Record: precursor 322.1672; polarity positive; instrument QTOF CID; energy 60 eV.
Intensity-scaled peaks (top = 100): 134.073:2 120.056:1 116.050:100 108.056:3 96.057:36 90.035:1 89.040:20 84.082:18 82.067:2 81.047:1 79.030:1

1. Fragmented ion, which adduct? [M+H]+
2. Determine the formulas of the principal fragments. 116.050 C8H6N+; 108.056 C5H6N3+; 96.057 C4H6N3+; 89.040 C7H5+; 84.082 C5H10N+
3. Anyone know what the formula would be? C18H19N5O
4. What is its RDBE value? 12
5. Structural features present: amide, aniline nitrogen, nitrile, benzene ring, piperidine
6. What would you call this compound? 4-(2-oxo-2-{4-[(pyridazin-3-yl)amino]piperidin-1-yl}ethyl)benzonitrile
7. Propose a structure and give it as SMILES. N#Cc1ccc(CC(=O)N2CCC(Nc3cccnn3)CC2)cc1
